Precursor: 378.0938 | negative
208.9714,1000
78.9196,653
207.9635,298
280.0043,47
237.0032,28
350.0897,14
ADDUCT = [M-H]-
FORMULA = C16H22BrN5O
FRAGMENTS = 78.9196 Br-
NAME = 2-[4-(5-bromo-4-methylpyridin-3-yl)-1H-1,2,3-triazol-1-yl]-N-(2-methylbutan-2-yl)propanamide
SMILES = CCC(C)(C)NC(=O)C(C)n1cc(-c2cncc(Br)c2C)nn1
INSTRUMENT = Bruker timsTOF Pro 2
COLLISION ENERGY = 40 eV
CCS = 186.4
